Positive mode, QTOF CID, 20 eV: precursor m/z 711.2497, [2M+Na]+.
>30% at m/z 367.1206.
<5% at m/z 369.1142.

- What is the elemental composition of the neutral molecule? C17H20N4O2S
- IHD? 10
